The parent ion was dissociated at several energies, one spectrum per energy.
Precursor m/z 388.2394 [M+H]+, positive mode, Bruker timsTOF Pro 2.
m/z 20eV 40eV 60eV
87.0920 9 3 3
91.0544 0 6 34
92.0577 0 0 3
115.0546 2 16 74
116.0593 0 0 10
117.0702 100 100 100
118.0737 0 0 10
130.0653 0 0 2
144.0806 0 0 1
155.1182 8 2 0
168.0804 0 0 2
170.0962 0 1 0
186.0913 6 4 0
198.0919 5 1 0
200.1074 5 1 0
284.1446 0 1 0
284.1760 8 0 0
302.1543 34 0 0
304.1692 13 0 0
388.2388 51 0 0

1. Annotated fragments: 117.0702 C9H9+, 115.0546 C9H7+, 91.0544 C7H7+
2. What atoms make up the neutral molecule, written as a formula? C25H29N3O
3. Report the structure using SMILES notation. O=C(CCCc1c[nH]c2ccccc12)N1CCN(CC=Cc2ccccc2)CC1
